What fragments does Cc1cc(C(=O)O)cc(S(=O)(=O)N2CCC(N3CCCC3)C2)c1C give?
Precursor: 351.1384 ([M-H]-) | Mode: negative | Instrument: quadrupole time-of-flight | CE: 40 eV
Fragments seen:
HIGH (>30%) at m/z 203.0860.
MID (5-30%) at m/z 64.9703	63.9630.
